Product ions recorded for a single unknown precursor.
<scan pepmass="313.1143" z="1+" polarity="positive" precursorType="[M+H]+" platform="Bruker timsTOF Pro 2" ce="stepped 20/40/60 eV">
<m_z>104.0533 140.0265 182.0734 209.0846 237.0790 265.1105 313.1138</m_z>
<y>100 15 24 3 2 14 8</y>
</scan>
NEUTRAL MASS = 312.1063
FORMULA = C15H21ClN2OS
GROUPS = amide, primary amine, thioether, benzene ring, aryl chloride
SMILES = CSCCC(N)C(=O)N1CC(C)(C)c2c(Cl)cccc21
